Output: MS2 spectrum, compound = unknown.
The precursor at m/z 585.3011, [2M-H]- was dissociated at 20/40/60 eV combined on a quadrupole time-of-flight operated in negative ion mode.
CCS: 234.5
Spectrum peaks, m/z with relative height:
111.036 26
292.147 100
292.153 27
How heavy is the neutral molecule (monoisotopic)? 293.1540. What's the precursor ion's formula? C30H39F2N6O4-. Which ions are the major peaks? 292.147 C15H19FN3O2-; 111.036 C5H4FN2-. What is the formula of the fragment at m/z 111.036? C5H4FN2-. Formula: C15H20FN3O2. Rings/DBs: 7. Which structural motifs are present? urea, pyridine, aryl fluoride. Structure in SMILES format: C1(CNC(=O)Nc2ccncc2F)CCOC2(CCC2)C1.
